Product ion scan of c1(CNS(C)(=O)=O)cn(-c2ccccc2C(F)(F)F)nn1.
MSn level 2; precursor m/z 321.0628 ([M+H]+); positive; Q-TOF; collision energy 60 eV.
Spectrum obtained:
strong (>30%): 178.047 158.041 151.036 145.027 128.051
medium (5-30%): 177.040 148.056 131.030 127.037 125.021 102.047 101.039 95.030 77.039
weak (<5%): 198.053 138.028 129.046 102.035 101.021 75.024
